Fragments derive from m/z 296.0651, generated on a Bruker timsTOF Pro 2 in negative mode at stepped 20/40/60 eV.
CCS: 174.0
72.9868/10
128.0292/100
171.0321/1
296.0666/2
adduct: [M-H]-
formula: C11H15N5OS2
rdbe: 7
groups: urea; thiazole
smiles: CCc1nnc(NC(=O)NCC(C)c2nccs2)s1
